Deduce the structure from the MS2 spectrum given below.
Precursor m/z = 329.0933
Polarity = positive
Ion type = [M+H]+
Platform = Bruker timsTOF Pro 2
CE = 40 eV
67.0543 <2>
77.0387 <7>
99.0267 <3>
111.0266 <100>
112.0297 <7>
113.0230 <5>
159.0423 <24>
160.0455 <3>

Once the [M+H]+ adduct is accounted for, M = 329.0933 - 1.0073 = 328.0860 Da.
84 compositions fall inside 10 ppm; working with C15H15F3N2OS (+0.9 ppm; RDBE 8).
Breaking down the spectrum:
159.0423 C8H6F3+, loss of C7H10N2OS
111.0266 C6H7S+, loss of C9H9F3N2O
77.0387 C6H5+, loss of C9H11F3N2OS; phenyl
Which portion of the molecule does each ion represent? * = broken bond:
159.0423 *Cc1ccc(C(F)(F)F)cc1
111.0266 *CCc1cccs1
77.0387 *c1ccc(*)cc1
So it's c1cc(C(F)(F)F)ccc1CNC(=O)NCCc1cccs1, which fits C15H15F3N2OS.
